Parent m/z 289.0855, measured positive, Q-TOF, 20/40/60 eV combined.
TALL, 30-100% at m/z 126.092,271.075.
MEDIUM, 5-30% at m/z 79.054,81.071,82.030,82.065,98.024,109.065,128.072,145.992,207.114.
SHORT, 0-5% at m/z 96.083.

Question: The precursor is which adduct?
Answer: [M+H]+
Question: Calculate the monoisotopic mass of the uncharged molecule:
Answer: 288.0780
Question: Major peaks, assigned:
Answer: 271.075 C11H15N2O4S+; 126.092 C7H12NO+; 81.071 C6H9+
Question: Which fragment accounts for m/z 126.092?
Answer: C7H12NO+
Question: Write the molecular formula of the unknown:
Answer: C11H16N2O5S
Question: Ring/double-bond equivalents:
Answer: 5
Question: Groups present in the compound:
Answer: carboxylic acid, sulfonamide, piperidine
Question: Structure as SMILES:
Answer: CC1CCC(C(=O)O)CN1S(=O)(=O)Cc1ccon1
